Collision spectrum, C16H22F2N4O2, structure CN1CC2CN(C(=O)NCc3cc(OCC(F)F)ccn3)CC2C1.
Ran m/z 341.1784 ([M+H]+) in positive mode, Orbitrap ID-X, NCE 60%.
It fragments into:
      Ion m/z    norm. int.
---------------------------
      190.067          1.00
      127.123          0.48
      125.107          0.18
      215.063          0.18
      108.044          0.12
       58.065          0.09
      229.079          0.06
       44.049          0.05
      172.057          0.05
       65.020          0.04
       84.081          0.03
      126.055          0.03
       92.049          0.03
